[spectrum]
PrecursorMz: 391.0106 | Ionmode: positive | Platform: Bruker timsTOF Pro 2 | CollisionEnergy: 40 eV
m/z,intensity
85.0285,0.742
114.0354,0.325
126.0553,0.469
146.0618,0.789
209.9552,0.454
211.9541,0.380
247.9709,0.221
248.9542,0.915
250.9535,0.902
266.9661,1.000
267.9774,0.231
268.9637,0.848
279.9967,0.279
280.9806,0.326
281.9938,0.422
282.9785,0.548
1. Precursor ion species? [M+H]+
2. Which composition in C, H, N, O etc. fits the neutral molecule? C14H13BrF2N2O4
3. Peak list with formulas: 280.9806 C12H10BrO3+; 279.9967 C12H11BrNO2+; 247.9709 C11H7BrNO+; 209.9552 C8H5BrNO+; 126.0553 C6H8NO2+; 85.0285 C4H5O2+
4. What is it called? methyl 4-[5-bromo-2-(difluoromethoxy)phenyl]-6-methyl-2-oxo-1,2,3,4-tetrahydropyrimidine-5-carboxylate
5. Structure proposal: COC(=O)C1=C(C)NC(=O)NC1c1cc(Br)ccc1OC(F)F
